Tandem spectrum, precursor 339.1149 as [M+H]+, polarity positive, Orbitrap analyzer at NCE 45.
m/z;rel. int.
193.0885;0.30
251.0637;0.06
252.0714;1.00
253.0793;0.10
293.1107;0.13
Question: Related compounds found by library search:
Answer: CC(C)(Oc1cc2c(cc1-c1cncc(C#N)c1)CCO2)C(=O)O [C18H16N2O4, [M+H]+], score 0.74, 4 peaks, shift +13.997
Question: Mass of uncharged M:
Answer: 338.1089
Question: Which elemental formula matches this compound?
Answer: C19H18N2O2S
Question: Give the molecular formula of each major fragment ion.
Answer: 293.1107 C18H17N2S+, 253.0793 C15H13N2S+, 252.0714 C15H12N2S+
Question: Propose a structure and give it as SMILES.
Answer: CCC(Sc1nc(-c2ccccc2)c(-c2ccccc2)[nH]1)C(=O)O
Question: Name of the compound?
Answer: 2-[(4,5-diphenyl-1H-imidazol-2-yl)sulfanyl]butanoic acid
